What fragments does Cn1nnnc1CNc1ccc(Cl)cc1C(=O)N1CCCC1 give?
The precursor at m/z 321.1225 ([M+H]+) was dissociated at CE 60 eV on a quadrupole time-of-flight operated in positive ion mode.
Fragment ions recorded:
Faint [0-5%]:
139.0069 [C6H4ClN2+],105.0579 [C7H7N+],104.0500 [C7H6N+],77.0393 [C6H5+]
Moderate [5-30%]:
168.0223 [C8H7ClNO+],153.0226 [C7H6ClN2+],150.0113 [C8H5ClN+],140.0275 [C7H7ClN+],138.9952 [C7H4ClO+],133.0535,130.0406,118.0534,117.0449,102.0342 [C7H4N+],90.0347 [C6H4N+],84.0813,75.0235 [C6H3+]
Intense [30-100%]:
166.0062 [C8H5ClNO+],138.0113 [C7H5ClN+],111.0002 [C6H4Cl+]
Ion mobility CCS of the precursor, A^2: 244.5
